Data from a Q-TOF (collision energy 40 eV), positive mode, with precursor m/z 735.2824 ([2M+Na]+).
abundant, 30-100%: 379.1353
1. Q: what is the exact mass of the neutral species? 356.1460
2. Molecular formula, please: C16H19F3N4O2
3. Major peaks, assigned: 379.1353 C16H19F3N4NaO2+
